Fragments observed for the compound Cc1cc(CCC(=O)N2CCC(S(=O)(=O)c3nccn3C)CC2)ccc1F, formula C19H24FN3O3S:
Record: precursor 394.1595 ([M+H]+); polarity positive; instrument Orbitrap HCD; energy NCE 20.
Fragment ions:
- strong [>30%]: 230.0959 [C9H16N3O2S+] / 394.1590 [C19H25FN3O3S+]
- medium [5-30%]: 83.0601 [C4H7N2+] / 84.0805 [C5H10N+] / 95.0601 / 147.0221 [C4H7N2O2S+] / 166.1337 / 248.1446 [C15H19FNO+] / 330.1976
- weak [<5%]: 129.0115 [C4H5N2OS+]
